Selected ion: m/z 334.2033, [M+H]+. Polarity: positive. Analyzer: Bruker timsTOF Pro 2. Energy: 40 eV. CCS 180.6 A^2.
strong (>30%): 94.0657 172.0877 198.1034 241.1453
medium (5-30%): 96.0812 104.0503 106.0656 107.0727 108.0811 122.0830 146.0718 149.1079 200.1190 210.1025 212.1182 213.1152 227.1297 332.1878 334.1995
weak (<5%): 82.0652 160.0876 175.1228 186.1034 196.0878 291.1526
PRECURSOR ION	C20H24N5+
FRAGMENTS	241.1453 C14H17N4+; 213.1152 C12H13N4+; 212.1182 C13H14N3+; 198.1034 C12H12N3+; 172.0877 C10H10N3+; 106.0656 C7H8N+; 96.0812 C6H10N+; 94.0657 C6H8N+
FORMULA	C20H23N5
RDBE	12
SMILES	Cc1cc(CN2CCCC(c3n[nH]c(-c4ccccc4)n3)C2)ccn1
